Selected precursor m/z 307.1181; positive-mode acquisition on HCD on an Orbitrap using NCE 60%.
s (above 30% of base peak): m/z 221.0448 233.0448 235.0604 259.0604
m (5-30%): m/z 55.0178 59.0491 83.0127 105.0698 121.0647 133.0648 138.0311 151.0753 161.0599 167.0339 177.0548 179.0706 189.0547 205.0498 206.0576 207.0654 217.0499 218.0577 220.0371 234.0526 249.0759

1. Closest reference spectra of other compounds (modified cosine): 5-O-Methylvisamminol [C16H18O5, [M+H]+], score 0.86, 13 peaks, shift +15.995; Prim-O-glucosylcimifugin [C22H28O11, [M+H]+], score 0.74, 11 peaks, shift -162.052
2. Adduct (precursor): [M+H]+
3. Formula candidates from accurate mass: C14H18ClF3N2 (-0.8 ppm), C16H18O6 (+1.6 ppm), C11H19ClN4O4 (+4.4 ppm); 23 CHNOPSFCl formulas within 5 ppm
4. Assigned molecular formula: C16H18O6
5. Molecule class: 1-benzopyrans
6. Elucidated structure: COc1c2c(cc3oc(CO)cc(=O)c13)OC(C(C)(C)O)C2
7. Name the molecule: Cimifugin
8. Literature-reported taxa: Saposhnikovia divaricata, Ostericum grosseserratum, Actaea elata, among others
